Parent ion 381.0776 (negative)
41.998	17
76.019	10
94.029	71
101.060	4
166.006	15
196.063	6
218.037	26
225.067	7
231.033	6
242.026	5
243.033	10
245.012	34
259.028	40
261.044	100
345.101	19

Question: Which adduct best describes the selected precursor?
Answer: [M+Cl]-
Question: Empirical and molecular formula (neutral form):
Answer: C18H19ClN2O3
Question: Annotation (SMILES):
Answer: Cc1ccc(Cl)cc1NC(=O)c1ccc(OC2CCOCC2)nc1
Question: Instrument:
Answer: Orbitrap ID-X
Question: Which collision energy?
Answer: NCE 60
